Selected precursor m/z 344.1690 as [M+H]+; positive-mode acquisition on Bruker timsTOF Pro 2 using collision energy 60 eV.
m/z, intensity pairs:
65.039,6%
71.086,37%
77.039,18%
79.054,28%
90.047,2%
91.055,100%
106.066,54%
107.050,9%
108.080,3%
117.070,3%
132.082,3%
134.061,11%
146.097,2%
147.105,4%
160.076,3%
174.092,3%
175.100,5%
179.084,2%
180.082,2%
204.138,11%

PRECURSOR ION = C20H26NO2S+
FRAGMENTS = 106.066 C7H8N+, 91.055 C7H7+, 79.054 C6H7+, 77.039 C6H5+, 71.086 C5H11+
FORMULA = C20H25NO2S
RDBE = 9
SMILES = CCC(C)(C)C(=O)Nc1cccc(CS(=O)Cc2ccccc2)c1
